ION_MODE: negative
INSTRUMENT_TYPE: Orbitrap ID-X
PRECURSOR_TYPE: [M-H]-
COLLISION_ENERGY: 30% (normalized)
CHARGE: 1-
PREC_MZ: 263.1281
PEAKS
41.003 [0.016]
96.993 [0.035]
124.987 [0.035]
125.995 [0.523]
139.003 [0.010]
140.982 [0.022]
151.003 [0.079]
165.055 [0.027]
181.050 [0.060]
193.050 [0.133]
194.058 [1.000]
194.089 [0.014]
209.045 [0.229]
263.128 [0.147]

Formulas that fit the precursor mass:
C13H22F2OS (-2.1 ppm), C8H17FN6O3 (+2.9 ppm), C15H20O4 (-3.0 ppm); 6 CHNOPSFCl formulas within 5 ppm
Deduce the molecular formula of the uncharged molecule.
C15H20O4
Annotate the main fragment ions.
194.058 C10H10O4-, 193.050 C10H9O4-, 181.050 C9H9O4-, 151.003 C7H3O4-, 125.995 C5H2O4-, 124.987 C5HO4-, 96.993 C4HO3-
Biosynthesis-based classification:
Terpenoids / Meroterpenoids
Translate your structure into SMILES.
CC(C)=CCC1(CC=C(C)C)C(=O)C(O)=C(O)C1=O
Putative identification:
hulupinic acid
Which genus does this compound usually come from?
Humulus
